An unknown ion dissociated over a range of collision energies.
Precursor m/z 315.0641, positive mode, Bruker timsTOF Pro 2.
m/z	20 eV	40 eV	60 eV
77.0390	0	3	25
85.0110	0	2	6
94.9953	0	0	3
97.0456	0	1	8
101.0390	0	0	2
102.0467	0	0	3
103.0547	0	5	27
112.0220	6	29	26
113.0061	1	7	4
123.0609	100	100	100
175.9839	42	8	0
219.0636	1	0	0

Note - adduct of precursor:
[M+H]+
Assigned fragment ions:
175.9839 C5H6NO2S2+; 123.0609 C8H8F+; 112.0220 C5H6NS+; 103.0547 C8H7+; 77.0390 C6H5+
Determine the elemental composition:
C13H15FN2O2S2
Compound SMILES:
Cc1cc(CNCc2ccc(S(N)(=O)=O)s2)ccc1F
So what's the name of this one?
5-({[(4-fluoro-3-methylphenyl)methyl]amino}methyl)thiophene-2-sulfonamide
